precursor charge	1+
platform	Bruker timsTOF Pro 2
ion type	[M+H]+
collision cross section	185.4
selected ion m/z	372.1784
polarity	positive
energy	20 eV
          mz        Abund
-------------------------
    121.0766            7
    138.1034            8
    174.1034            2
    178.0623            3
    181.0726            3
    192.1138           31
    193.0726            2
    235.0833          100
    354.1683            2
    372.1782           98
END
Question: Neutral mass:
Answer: 371.1706
Question: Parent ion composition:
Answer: C17H22N7O3+
Question: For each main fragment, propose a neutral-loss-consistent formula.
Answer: 235.0833 C10H11N4O3+, 192.1138 C10H14N3O+, 178.0623 C8H8N3O2+, 138.1034 C7H12N3+, 121.0766 C7H9N2+
Question: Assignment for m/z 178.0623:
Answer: C8H8N3O2+
Question: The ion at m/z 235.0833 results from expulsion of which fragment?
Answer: C7H11N3
Question: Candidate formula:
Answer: C17H21N7O3
Question: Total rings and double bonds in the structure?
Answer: 11
Question: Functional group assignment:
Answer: amide, pyrrolidine, imidazole, pyrazole, pyrimidine
Question: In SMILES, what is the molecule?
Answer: n1(C)c(=O)c2c(ncn2CCC(=O)N2CCCC2c2ccn[nH]2)n(C)c1=O
